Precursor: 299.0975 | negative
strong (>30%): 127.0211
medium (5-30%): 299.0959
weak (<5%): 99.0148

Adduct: [M-H]-
Formula: C15H16N4OS
Precursor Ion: C15H15N4OS-
Fragments: 99.0148 C4H5NS-
Groups: thioether, benzene ring
Name: 3-ethyl-5-{[1-(5-phenyl-1,3-oxazol-2-yl)ethyl]sulfanyl}-4H-1,2,4-triazole
Smiles: CCc1nnc(SC(C)c2ncc(-c3ccccc3)o2)[nH]1
Instrument: Bruker timsTOF Pro 2
Collision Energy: 20 eV
Ccs: 171.6
